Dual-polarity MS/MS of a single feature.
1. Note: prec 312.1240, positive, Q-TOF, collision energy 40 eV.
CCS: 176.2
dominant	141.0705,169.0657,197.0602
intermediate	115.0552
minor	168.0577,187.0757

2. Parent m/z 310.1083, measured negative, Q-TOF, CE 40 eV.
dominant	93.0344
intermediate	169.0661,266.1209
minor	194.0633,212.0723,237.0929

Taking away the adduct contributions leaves 311.1167 from 312.1240 as [M+H]+, 311.1156 from 310.1083 as [M-H]-.
{"formula": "C18H17NO4", "fragments": "from the [M+H]+ precursor, 197.0602 C13H9O2+; 169.0657 C12H9O+; 141.0705 C11H9+", "smiles": "O=C(O)C1CCN(C(=O)c2cccc(Oc3ccccc3)c2)C1"}
